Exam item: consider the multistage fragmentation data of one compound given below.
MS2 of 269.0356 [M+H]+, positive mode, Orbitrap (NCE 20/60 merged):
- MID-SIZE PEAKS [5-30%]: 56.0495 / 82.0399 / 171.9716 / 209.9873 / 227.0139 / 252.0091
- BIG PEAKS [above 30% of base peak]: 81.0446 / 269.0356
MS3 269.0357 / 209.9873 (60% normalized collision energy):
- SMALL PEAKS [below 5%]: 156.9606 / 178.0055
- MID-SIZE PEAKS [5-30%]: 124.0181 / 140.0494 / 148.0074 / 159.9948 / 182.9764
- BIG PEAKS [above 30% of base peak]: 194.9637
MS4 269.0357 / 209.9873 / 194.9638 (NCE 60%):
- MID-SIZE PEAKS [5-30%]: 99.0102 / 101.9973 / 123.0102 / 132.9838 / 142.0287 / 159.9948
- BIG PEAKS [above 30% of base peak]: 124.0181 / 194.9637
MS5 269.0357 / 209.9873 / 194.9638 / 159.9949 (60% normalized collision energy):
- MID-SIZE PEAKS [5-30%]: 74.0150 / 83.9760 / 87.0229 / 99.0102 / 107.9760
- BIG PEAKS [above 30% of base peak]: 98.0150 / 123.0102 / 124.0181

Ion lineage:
C11H11Cl2N4+, minus CH5N3 gives C10H6Cl2N+, minus CH3 gives C9H3Cl2N+, minus Cl gives C9H3ClN+
Question: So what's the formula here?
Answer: C11H10Cl2N4
Question: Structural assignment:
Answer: CNc1cc(-c2cccc(Cl)c2Cl)nc(N)n1
